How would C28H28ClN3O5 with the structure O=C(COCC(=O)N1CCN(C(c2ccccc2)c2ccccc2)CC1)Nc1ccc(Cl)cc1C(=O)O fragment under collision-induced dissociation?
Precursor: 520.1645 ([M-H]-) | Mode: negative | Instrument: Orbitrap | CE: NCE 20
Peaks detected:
> 30 %:
520.1621 [C28H27ClN3O5-]
5–30 %:
182.0012 [C8H5ClNO2-] / 476.1727 [C27H27ClN3O3-]
≤ 5 %:
126.0114 [C6H5ClN-]
